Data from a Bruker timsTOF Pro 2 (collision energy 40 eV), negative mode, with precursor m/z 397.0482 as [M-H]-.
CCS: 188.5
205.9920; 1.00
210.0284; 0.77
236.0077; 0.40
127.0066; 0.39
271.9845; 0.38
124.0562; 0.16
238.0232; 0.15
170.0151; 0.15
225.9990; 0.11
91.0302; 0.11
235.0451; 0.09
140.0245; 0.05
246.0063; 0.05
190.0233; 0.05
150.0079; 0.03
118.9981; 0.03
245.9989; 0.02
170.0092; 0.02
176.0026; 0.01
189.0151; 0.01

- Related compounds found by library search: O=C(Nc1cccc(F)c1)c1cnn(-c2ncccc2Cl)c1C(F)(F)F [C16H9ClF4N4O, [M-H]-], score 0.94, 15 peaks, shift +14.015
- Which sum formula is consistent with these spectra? C17H11ClF4N4O
- Label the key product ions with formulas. 271.9845 C10H2ClF3N3O-; 236.0077 C10HF3N3O-; 210.0284 C9H3F3N3-; 205.9920 C9H2ClFN3-; 124.0562 C7H7FN-
- What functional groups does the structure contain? amide, benzene ring, pyridine, pyrazole, trifluoromethyl, aryl fluoride, aryl chloride
- Report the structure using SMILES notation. Cc1cc(F)cc(NC(=O)c2cnn(-c3ncccc3Cl)c2C(F)(F)F)c1
